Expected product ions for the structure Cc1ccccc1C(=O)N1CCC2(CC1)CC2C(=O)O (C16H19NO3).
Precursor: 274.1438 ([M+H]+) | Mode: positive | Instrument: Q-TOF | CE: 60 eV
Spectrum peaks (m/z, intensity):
Peak	M/Z	RelativeIntensity	annotation
1	65.039	65	C5H5+
2	77.039	42	C6H5+
3	91.054	999	C7H7+
4	119.050	123	C8H7O+
